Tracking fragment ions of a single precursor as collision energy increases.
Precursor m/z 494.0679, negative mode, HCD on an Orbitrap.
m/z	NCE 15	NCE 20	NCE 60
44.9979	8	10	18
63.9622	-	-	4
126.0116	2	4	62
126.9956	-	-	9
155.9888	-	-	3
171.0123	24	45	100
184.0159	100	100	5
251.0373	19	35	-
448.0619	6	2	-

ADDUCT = [M+HCOO]-
FRAGMENTS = 251.0373 C12H11O4S-; 171.0123 C7H7O3S-
FORMULA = C21H20ClNO6S
SMILES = c1coc(C(CNC(=O)COc2ccc(Cl)cc2)S(=O)(=O)c2ccc(OC)cc2)c1
